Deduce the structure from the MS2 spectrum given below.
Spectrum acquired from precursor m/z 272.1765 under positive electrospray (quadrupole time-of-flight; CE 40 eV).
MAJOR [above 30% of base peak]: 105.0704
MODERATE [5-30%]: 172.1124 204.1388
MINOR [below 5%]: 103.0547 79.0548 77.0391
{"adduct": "[M+H]+", "formula": "C16H21N3O", "smiles": "COC1CC(c2ncc[nH]2)N(CCc2ccccc2)C1"}
